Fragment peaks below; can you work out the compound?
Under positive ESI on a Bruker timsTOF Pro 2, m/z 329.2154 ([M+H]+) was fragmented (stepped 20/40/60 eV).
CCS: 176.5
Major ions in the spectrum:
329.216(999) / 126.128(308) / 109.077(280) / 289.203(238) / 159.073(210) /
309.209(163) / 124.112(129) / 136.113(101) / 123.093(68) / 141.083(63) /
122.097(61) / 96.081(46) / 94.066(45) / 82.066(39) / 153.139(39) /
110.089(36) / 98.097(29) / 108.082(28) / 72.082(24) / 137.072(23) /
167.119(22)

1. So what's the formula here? C16H26F2N4O
2. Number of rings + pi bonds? 5
3. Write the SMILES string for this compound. CCN1CCC(CNC(=O)Cc2c(C)nn(C(F)F)c2C)CC1
4. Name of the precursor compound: 2-[1-(difluoromethyl)-3,5-dimethyl-1H-pyrazol-4-yl]-N-[(1-ethylpiperidin-4-yl)methyl]acetamide
